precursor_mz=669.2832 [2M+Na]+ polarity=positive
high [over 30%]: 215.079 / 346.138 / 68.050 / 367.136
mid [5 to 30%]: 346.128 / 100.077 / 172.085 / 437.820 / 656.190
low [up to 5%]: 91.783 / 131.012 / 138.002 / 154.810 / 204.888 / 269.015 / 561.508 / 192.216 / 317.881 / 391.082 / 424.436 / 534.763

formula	C15H21N3O5
fragments	346.138 C15H21N3NaO5+; 215.079 C10H12N2NaO2+; 68.050 C4H6N+
diagnostic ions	100.077 = methylene-morpholinium
smiles	Cc1nc(C(C)(C)C)[nH]c(=O)c1C(=O)N1CCOC(C(=O)O)C1
instrument	Bruker timsTOF Pro 2
collision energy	60 eV
ccs	257.5
